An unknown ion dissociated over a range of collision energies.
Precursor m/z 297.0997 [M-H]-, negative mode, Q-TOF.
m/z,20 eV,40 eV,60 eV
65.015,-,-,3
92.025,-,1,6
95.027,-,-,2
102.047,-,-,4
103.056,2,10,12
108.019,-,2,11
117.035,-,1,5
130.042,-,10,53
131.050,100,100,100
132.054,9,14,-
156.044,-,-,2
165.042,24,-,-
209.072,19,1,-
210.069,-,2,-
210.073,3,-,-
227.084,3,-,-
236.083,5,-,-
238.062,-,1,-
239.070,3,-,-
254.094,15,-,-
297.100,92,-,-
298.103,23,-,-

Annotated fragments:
254.094 C14H12N3O2-; 209.072 C13H9N2O-; 165.042 C6H5N4O2-; 131.050 C9H7O-; 130.042 C7H4N3-; 108.019 C4H2N3O-; 103.056 C8H7-
Chemical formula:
C15H14N4O3
Translate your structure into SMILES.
C(C(N)=O)n1cc(NC(=O)C2=Cc3ccccc3OC2)cn1
Structure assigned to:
N-[1-(carbamoylmethyl)-1H-pyrazol-4-yl]-2H-chromene-3-carboxamide
